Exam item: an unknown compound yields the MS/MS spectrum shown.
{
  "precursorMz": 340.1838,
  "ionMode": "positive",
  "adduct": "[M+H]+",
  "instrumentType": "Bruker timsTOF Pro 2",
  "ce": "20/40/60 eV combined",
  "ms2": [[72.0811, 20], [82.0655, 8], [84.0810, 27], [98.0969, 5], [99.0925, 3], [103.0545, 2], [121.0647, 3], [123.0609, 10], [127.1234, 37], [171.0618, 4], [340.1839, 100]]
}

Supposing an [M+H]+ ion, M works out to 340.1838 - 1.0073 = 339.1765 Da.
33 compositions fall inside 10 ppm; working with C17H23F2N3O2 (+2.0 ppm; RDBE 7).
Peak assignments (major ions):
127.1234 C7H15N2+, loss of C10H9F2NO2
123.0609 C8H8F+, loss of C9H16FN3O2
84.0810 C5H10N+, loss of C12H14F2N2O2; tetrahydropyridinium (piperidine type)
82.0655 C5H8N+, loss of C12H16F2N2O2
72.0811 C4H10N+, loss of C13H14F2N2O2
For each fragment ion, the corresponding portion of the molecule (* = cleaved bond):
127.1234 *N1CCN2CCC1CC2
84.0810 *C1CCN(*)CC1
82.0655 *C1CCN(*)CC1
Solution: N-{[2-(difluoromethoxy)-5-methylphenyl]methyl}-1,4-diazabicyclo[3.2.2]nonane-4-carboxamide (C17H23F2N3O2), SMILES Cc1ccc(OC(F)F)c(CNC(=O)N2CCN3CCC2CC3)c1.
